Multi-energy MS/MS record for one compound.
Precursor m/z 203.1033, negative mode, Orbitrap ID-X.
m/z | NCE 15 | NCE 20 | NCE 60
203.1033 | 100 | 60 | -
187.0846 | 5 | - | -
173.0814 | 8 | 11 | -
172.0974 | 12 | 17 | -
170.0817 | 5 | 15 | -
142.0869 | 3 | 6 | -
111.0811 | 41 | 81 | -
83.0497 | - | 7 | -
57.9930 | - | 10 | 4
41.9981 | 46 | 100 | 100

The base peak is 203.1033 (C8H15N2O4-) when the collision energy is low and 41.9981 (CNO-) when it is high.
{"adduct": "[M-H]-", "formula": "C8H16N2O4", "smiles": "O=C(CCCCCCC(=O)NO)NO", "name": "Suberohydroxamic acid"}
